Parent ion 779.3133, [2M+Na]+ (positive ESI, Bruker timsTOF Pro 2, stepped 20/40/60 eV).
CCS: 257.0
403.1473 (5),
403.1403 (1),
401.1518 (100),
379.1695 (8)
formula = C19H26N2O4S
